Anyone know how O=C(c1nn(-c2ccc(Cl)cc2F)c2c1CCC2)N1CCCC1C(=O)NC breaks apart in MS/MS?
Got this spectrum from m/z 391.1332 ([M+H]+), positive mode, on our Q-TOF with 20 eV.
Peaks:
(332.097,1.00)
(263.039,0.27)
(360.092,0.25)
(391.134,0.03)
Collision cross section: 195.2
